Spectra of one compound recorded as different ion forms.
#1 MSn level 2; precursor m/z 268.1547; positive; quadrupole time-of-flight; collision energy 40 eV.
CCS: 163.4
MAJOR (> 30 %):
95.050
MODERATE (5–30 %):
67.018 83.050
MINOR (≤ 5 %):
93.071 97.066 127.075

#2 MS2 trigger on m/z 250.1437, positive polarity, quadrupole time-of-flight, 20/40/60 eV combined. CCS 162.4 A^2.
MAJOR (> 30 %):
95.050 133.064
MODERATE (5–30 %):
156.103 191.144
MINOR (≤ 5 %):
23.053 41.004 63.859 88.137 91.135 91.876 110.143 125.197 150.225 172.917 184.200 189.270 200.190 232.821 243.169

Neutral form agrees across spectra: 267.1474 from 268.1547 as [M+H]+, 267.1470 from 250.1437 as [M+H-H2O]+.
Give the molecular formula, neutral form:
C14H21NO4
Assign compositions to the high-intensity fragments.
from the [M+H]+ precursor, 95.050 C6H7O+; 83.050 C5H7O+; 67.018 C4H3O+
Can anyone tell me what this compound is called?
3-(2-cyclobutylideneacetamido)-2-(oxan-4-yl)propanoic acid
Putative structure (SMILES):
O=C(C=C1CCC1)NCC(C(=O)O)C1CCOCC1
